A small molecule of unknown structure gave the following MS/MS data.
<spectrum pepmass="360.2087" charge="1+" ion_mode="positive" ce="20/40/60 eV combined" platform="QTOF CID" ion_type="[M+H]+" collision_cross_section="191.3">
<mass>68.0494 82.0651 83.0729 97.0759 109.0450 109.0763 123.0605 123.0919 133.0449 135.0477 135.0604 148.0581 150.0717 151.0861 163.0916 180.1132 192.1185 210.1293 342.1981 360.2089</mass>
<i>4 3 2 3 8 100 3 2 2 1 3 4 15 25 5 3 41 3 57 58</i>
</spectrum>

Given [M+H]+, one obtains M = 360.2087 - 1.0073 = 359.2014 Da.
Formula: C20H26FN3O2, +1.4 ppm, RDBE 9 (one of 43 candidates at 10 ppm).
Assign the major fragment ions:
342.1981 C20H25FN3O+, loss of water (H2O)
192.1185 C12H15FN+, loss of C8H12N2O2
163.0916 C11H12F+, loss of C9H15N3O2
151.0861 C8H11N2O+, loss of C12H16FNO
150.0717 C9H9FN+, loss of C11H18N2O2
109.0763 C6H9N2+, loss of C14H18FNO2
109.0450 C7H6F+, loss of C13H21N3O2; fluorobenzyl
Identification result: 3-(1,3-dimethyl-1H-pyrazol-4-yl)-1-{4-[(2-fluorophenyl)methyl]-4-hydroxypiperidin-1-yl}propan-1-one (C20H26FN3O2) with SMILES Cc1nn(C)cc1CCC(=O)N1CCC(O)(Cc2ccccc2F)CC1.
